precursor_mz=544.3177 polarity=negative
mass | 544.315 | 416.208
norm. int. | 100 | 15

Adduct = [M-H]-
Neutral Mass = 545.3247
Formula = C25H47N5O6S
Instrument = Orbitrap ID-X
Collision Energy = 20% (normalized)
